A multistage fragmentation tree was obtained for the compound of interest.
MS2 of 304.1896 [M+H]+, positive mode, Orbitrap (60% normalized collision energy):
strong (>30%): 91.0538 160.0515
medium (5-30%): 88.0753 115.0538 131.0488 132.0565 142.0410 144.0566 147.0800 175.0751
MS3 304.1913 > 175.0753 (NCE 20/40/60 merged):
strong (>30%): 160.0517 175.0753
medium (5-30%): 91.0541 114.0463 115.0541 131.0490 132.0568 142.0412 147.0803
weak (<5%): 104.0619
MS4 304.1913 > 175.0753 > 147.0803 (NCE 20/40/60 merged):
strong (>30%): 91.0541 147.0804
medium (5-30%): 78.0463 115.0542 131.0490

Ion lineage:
C18H26NO3+ -(C7H15NO)-> C11H11O2+ -(CO)-> C10H11O+
- Give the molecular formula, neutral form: C18H25NO3
- Write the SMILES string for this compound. COc1ccc(C2CC2C(=O)N2CCC(C)OC(C)C2)cc1
- Library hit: (2RS,7SR)-4-[(1RS&,2RS&)-2-(4-methoxyphenyl)cyclopropanecarbonyl]-2,7-dimethyl-1,4-oxazepane
